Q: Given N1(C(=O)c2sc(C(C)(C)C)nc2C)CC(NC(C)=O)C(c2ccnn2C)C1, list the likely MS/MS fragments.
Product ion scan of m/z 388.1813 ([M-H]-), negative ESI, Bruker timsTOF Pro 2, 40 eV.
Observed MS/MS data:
mz_values: [83.0251, 70.9959, 154.0686, 280.1116, 125.0338, 97.0429, 125.0397, 223.0898, 154.0803, 190.0970, 81.0469, 388.1846, 238.0994, 82.0287, 238.1042]
intensity_values: [100, 62, 57, 53, 12, 11, 11, 9, 7, 5, 4, 3, 3, 3, 3]
label: [null, null, "C8H12NS-", "C13H18N3O2S-", "C5H5N2O2-", null, null, "C11H15N2OS-", null, "C10H12N3O-", "C4H5N2-", "C19H26N5O2S-", null, "C4H4NO-", "C11H16N3OS-"]
Ion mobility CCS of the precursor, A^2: 202.7
